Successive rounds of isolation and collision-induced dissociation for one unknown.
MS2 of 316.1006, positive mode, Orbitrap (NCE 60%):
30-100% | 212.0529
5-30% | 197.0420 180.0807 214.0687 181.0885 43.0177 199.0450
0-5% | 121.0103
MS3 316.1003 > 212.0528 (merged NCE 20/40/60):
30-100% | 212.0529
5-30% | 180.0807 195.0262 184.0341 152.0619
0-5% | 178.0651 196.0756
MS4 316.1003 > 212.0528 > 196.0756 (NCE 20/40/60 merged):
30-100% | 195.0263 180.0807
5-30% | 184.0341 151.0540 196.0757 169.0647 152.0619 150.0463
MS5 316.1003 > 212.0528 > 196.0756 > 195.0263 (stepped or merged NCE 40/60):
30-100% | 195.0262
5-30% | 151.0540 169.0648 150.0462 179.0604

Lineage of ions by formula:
C17H18NO3S+ -(C4H8O3)-> C13H10NS+
Adduct: [M+H]+
Formula: C17H17NO3S
Smiles: CC(=O)Nc1ccc(Sc2ccccc2COC(C)=O)cc1
